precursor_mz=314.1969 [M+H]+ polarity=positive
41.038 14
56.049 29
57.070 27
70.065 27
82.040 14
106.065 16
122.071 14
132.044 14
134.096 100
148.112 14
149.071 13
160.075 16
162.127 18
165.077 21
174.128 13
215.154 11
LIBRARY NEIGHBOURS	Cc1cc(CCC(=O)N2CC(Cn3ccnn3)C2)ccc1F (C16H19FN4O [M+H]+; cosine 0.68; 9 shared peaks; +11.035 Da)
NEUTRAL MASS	313.1903
FORMULA	C17H23N5O
PRECURSOR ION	C17H24N5O+
DIAGNOSTIC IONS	57.070 = butyl cation
SMILES	CC(C)(C)c1ccc(NC(=O)N2CC(Cn3ccnn3)C2)cc1
INSTRUMENT	Orbitrap ID-X
COLLISION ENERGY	60% (normalized)
